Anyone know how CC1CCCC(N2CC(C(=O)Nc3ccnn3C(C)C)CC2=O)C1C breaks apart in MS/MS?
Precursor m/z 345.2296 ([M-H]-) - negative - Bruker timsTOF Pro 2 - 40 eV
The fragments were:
- w (<5%): 163.039
- m (5-30%): 205.086 178.099 164.047 108.021 124.089 150.067 136.052
- s (>30%): 345.231 206.093 220.135 82.042 303.184 208.135 180.140
CCS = 195.9
